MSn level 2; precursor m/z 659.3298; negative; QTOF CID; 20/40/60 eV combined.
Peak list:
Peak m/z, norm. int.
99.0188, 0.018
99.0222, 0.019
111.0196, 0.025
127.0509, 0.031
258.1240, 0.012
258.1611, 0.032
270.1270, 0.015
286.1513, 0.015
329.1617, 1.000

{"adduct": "[2M-H]-", "neutral_mass": "330.1692", "formula": "C17H22N4O3", "groups": "amide; imide; tertiary amine; urea; benzene ring", "smiles": "N1C(=O)NC(=O)C1CCC(=O)NCCN1CCc2ccccc2C1", "name": "3-(2,5-dioxoimidazolidin-4-yl)-N-[2-(1,2,3,4-tetrahydroisoquinolin-2-yl)ethyl]propanamide"}
